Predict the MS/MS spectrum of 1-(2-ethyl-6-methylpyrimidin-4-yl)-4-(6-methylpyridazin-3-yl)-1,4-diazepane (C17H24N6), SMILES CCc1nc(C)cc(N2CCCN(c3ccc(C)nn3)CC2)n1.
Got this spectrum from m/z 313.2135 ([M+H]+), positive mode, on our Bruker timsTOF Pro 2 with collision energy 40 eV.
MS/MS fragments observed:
strong (>30%): 122.0717 [C6H8N3+] 148.0874 [C8H10N3+] 150.1029 [C8H12N3+] 176.1186 [C10H14N3+] 178.1343 [C10H16N3+]
medium (5-30%): 109.0767 [C6H9N2+] 121.0762 [C7H9N2+] 164.1184 [C9H14N3+]
weak (<5%): 95.0603 [C5H7N2+] 110.0722 [C5H8N3+] 138.1032 [C7H12N3+] 166.1340 [C9H16N3+]
